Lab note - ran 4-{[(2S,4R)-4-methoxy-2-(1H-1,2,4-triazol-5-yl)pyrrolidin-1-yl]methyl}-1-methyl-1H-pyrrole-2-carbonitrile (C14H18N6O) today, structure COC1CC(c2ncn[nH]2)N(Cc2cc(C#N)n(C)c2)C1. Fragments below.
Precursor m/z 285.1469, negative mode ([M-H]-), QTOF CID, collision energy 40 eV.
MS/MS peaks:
# MZ	Relative intensity	ion
285.1482	11	C14H17N6O-
253.1218	17	C13H13N6-
251.1053	54	C13H11N6-
167.0934	17	C7H11N4O-
135.0670	16	C6H7N4-
134.0591	12
133.0515	100	C6H5N4-
132.0433	19
120.0563	26	C6H6N3-
118.0411	20	C6H4N3-
107.0491	18
105.0460	10	C6H5N2-
94.0412	17	C4H4N3-
93.0213	15	C3HN4-
91.0298	8	C5H3N2-
81.0337	37	C5H5O-
Ion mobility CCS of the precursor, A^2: 170.1
